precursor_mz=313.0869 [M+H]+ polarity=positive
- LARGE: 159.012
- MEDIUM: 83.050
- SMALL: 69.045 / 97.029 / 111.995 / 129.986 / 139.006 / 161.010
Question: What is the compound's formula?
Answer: C13H14ClFN4O2
Question: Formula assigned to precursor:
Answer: C13H15ClFN4O2+
Question: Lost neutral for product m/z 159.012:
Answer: C7H10N2O2
Question: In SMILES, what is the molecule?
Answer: Cc1noc(C2OCCC2CNc2ncc(Cl)cc2F)n1
Question: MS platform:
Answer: Bruker timsTOF Pro 2
Question: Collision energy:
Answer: 40 eV
Question: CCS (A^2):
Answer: 164.7
